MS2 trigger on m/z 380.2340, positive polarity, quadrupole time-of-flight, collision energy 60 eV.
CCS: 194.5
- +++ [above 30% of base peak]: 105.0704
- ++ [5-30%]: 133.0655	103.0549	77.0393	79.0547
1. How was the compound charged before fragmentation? [M+H]+
2. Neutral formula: C23H29N3O2
3. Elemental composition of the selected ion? C23H30N3O2+
4. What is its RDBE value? 11
5. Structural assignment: Cc1ccccc1CN1CCC(NC(=O)NC2CCOc3ccccc32)CC1
